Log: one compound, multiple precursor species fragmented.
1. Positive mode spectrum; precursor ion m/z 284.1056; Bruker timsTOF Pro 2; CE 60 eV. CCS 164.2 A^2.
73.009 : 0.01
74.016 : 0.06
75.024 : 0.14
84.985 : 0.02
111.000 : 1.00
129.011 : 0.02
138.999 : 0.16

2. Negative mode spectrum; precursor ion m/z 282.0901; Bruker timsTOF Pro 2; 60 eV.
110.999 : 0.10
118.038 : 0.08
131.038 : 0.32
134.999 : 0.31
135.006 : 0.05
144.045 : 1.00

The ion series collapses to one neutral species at 283.0983 from 284.1056 as [M+H]+, 283.0974 from 282.0901 as [M-H]-.
Question: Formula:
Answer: C14H18ClNO3
Question: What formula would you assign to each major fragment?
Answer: from the [M+H]+ precursor, 111.000 C6H4Cl+, 75.024 C6H3+, 74.016 C6H2+
Question: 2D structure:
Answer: CC(C)(C)CN(CC(=O)O)C(=O)c1cccc(Cl)c1
